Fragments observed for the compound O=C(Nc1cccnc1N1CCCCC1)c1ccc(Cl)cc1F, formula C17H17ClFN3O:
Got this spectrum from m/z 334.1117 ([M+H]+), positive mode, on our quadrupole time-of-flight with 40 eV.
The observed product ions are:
# +++ 30-100%
156.9857 [C7H3ClFO+]
# ++ 5-30%
172.0875 [C10H10N3+] 176.1188 [C10H14N3+] 148.0877
# + 0-5%
128.9911 [C6H3ClF+] 174.1015 [C10H12N3+] 121.0764 [C7H9N2+] 249.0229 [C12H7ClFN2O+] 334.1106 [C17H18ClFN3O+]
CCS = 177.1
